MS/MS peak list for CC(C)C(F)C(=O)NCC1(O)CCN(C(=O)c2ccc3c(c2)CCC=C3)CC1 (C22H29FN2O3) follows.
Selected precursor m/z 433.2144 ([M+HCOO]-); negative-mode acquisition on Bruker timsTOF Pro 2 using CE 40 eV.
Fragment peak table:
# MAJOR
118.068 172.077 200.108 250.124 367.204 387.211
# MODERATE
98.062 166.088 186.094 365.185 369.199
# MINOR
129.070 238.120 388.223
CCS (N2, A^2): 212.3
